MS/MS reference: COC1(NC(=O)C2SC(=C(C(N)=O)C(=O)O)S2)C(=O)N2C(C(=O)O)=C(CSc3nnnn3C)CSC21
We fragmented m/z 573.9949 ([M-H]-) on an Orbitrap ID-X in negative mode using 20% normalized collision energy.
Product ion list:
[175.9473,1000] [174.9395,864] [300.9584,592] [385.9934,279] [131.9576,247] [171.9525,237] [115.0078,226] [99.9857,169] [413.9884,134] [157.9368,125] [267.0070,115] [381.9621,91]
